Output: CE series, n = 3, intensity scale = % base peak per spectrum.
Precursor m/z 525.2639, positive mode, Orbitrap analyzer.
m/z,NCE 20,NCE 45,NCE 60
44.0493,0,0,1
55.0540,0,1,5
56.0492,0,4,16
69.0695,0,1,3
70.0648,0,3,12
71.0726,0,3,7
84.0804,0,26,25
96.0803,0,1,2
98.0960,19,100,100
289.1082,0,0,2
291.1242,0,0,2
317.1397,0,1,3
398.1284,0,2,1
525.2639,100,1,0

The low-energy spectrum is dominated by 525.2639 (C27H37N6O3S+), the high-energy spectrum by 98.0960 (C6H12N+).
1. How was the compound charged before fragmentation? [M+H]+
2. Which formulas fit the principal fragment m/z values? 98.0960 C6H12N+; 84.0804 C5H10N+; 70.0648 C4H8N+; 56.0492 C3H6N+
3. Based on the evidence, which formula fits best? C27H36N6O3S
4. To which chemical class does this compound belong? Benzene and substituted derivatives / Benzenesulfonamides
5. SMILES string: N(c1ccc(OCCN2CCCC2)cc1)c1ncc(C)c(Nc2cccc(S(=O)(=O)NC(C)(C)C)c2)n1
6. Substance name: Fedratinib
